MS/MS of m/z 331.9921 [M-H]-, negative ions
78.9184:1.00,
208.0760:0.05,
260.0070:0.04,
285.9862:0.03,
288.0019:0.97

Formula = C15H12BrNO3
Precursor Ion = C15H11BrNO3-
Fragments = 288.0019 C14H11BrNO-, 260.0070 C13H11BrN-, 208.0760 C14H10NO-, 78.9184 Br-
Neutral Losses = CO2 (carbon dioxide) to 288.0019
Diagnostic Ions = 78.9184 = bromide
Smiles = Nc1c(CC(=O)O)cccc1C(=O)c1ccc(Br)cc1
Name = Bromfenac
Instrument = Orbitrap ID-X
Collision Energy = merged NCE 15/20/60
